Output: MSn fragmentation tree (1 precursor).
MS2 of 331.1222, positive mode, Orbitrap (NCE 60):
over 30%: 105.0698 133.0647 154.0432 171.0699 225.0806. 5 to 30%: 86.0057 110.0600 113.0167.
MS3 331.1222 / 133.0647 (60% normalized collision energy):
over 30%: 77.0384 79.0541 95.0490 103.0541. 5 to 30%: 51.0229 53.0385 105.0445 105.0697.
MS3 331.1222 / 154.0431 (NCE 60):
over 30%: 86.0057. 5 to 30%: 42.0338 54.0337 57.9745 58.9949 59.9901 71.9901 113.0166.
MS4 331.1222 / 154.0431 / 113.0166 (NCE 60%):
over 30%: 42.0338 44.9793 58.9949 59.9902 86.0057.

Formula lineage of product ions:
C16H19N4O2S+, minus C7H10N4OS gives C9H9O+
C16H19N4O2S+, minus C10H11NO2 gives C6H8N3S+, minus C2H3N gives C4H5N2S+
1. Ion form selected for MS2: [M+H]+
2. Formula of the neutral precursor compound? C16H18N4O2S
3. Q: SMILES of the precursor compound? Cc1nnc(N2CC(NC(=O)C3CCc4ccccc4O3)C2)s1
